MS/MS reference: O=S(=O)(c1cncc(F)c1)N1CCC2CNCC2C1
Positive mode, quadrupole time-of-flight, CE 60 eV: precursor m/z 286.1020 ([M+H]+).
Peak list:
67.0425 = 8, 67.0548 = 3, 68.0501 = 33, 70.0662 = 3, 76.0183 = 10, 77.0392 = 20, 78.0343 = 5, 79.0550 = 22, 80.0500 = 71, 81.0700 = 6, 82.0654 = 71, 84.0808 = 3, 86.0400 = 3, 93.0570 = 10, 94.0656 = 70, 96.0250 = 66, 96.0813 = 100, 98.0406 = 9, 98.0966 = 5, 108.0813 = 28
CCS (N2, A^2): 161.2
